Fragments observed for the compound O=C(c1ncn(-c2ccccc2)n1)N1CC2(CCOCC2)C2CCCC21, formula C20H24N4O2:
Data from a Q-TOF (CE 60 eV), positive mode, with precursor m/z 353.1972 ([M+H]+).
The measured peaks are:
(172.0509 100)[C9H6N3O+] (117.0451 11) (77.0391 6)[C6H5+] (190.0615 4)[C9H8N3O2+] (91.0548 3)[C7H7+] (92.0505 2)[C6H6N+]
CCS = 186.7
